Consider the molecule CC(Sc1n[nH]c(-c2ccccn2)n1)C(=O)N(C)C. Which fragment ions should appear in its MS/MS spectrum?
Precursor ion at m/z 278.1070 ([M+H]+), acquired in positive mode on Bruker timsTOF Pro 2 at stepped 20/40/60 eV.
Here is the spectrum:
strong (>30%): 205.0552 [C9H9N4S+] 233.0503 [C10H9N4OS+]
medium (5-30%): 72.0815 [C4H10N+] 78.0344 [C5H4N+] 105.0456 278.1076 [C12H16N5OS+]
